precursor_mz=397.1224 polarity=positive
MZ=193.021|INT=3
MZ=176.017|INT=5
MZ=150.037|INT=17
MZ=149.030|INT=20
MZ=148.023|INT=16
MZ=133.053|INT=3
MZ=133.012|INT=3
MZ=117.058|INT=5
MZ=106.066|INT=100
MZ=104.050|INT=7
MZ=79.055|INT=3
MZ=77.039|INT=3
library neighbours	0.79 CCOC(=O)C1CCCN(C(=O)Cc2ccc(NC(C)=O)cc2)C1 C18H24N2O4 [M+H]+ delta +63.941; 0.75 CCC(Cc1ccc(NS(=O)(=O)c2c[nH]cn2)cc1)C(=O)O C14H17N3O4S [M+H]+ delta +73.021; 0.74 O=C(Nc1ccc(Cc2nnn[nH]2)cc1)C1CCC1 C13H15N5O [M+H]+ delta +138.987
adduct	[M+H]+
candidate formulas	C15H23Cl2F5N2 (-1.8 ppm), C21H20N2O4S (+1.9 ppm), C14H27Cl2FO7 (+8.4 ppm); 181 CHNOPSFCl formulas within 10 ppm
formula	C21H20N2O4S
precursor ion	C21H21N2O4S+
fragments	150.037 C8H8NS+, 149.030 C8H7NS+, 106.066 C7H8N+
diagnostic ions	77.039 = phenyl
groups	ester; amide; benzene ring; thiophene
smiles	CCOC(=O)c1cc2cc(NC(=O)Cc3ccc(NC(C)=O)cc3)ccc2s1
instrument	Bruker timsTOF Pro 2
collision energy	60 eV
ccs	188.6
